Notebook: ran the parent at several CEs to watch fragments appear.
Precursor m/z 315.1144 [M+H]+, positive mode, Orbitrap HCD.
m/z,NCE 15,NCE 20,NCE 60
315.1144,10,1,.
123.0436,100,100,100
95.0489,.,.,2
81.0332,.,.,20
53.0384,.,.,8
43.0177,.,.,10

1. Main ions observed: 123.0436 C7H7O2+, 81.0332 C5H5O+, 43.0177 C2H3O+
2. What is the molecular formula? C17H15FN2O3
3. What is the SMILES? Cc1cc(C(=O)NCc2cc(-c3ccc(F)cc3)on2)c(C)o1
